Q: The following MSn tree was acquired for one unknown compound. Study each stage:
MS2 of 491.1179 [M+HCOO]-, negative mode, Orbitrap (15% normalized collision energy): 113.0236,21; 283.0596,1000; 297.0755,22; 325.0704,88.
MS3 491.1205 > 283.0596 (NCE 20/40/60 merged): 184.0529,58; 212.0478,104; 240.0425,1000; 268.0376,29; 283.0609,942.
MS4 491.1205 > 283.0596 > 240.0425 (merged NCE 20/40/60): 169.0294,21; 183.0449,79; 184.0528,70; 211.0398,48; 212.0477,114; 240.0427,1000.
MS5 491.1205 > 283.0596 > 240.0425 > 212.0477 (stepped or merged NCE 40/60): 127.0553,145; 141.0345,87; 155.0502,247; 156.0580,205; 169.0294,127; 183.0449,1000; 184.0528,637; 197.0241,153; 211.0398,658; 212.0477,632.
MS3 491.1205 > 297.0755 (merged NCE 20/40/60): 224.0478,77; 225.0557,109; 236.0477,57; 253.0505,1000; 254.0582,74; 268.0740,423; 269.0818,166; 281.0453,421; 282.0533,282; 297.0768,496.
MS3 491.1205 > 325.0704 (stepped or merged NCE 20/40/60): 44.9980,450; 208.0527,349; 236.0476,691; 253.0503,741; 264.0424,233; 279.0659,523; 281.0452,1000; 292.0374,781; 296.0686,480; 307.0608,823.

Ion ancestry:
C23H23O12- -(C7H12O7)-> C16H11O5- -(C2H3O)-> C14H8O4- -(CO)-> C13H8O3-
C23H23O12- -(C6H10O7)-> C17H13O5-
C23H23O12- -(C5H10O6)-> C18H13O6-
Formula: C22H22O10
Name: Rheochrysin
Smiles: COc1cc(OC2OC(CO)C(O)C(O)C2O)c2c(c1)C(=O)c1cc(C)cc(O)c1C2=O
Reported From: Fallopia multiflora, Dermocybe canaria and others
